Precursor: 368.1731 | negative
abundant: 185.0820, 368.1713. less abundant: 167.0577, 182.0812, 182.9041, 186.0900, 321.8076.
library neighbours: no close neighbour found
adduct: [M-H]-
formula: C19H23N5O3
smiles: COc1cc(NCc2ccc3nc(N)nc(N)c3c2C)cc(OC)c1OC
name: trimetrexate
instrument: Orbitrap ID-X
collision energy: NCE 20%
